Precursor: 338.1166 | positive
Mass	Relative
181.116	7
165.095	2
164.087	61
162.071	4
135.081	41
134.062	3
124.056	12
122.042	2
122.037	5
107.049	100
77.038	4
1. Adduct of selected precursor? [M+Na]+
2. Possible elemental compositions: C18H18FNO3 (+1.0 ppm), C8H16F3N7O3 (+2.2 ppm), C13H27ClFNS2 (+5.2 ppm), C18H21NO2S (-6.1 ppm); 43 CHNOPSFCl formulas within 10 ppm
3. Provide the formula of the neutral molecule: C18H18FNO3
4. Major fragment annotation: 124.056 C7H7FN+, 107.049 C7H7O+, 77.038 C6H5+
5. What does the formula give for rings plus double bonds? 10
6. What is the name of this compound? propan-2-yl 4-[2-(2-fluorophenyl)acetamido]benzoate
7. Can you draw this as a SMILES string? CC(C)OC(=O)c1ccc(NC(=O)Cc2ccccc2F)cc1
8. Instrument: Bruker timsTOF Pro 2
9. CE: 40 eV
10. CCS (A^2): 194.6
